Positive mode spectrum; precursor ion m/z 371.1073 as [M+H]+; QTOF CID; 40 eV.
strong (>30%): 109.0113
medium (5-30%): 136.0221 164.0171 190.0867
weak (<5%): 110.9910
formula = C19H18N2O4S
smiles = O=C(OCc1coc(-c2cccs2)n1)c1ccc(N2CCOCC2)cc1
